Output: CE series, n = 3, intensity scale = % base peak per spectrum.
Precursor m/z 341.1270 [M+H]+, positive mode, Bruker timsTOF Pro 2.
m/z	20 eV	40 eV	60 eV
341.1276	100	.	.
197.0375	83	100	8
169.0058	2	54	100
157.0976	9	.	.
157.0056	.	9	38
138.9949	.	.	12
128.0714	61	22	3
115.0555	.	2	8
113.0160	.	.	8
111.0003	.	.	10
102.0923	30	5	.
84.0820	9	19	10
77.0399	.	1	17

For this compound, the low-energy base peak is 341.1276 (C16H22ClN2O4+) and the high-energy base peak is 169.0058 (C8H6ClO2+).
1. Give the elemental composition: C16H21ClN2O4
2. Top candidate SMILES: O=C(NCc1cc(Cl)c2c(c1)OCCCO2)N1CCC(O)CC1
